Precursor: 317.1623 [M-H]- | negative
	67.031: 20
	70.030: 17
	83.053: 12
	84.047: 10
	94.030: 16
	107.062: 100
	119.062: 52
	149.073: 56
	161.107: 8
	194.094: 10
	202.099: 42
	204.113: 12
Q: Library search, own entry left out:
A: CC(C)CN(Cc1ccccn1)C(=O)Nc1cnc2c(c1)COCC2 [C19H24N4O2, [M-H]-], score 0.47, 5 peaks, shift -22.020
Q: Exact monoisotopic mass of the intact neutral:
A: 318.1692
Q: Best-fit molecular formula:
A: C16H22N4O3
Q: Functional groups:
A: amide; pyrazole
Q: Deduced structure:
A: Cc1cc(CNC(=O)C2CCOC2c2ccnn2C(C)C)on1
Q: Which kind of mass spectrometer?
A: Bruker timsTOF Pro 2
Q: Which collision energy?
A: 40 eV
Q: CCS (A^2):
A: 177.7
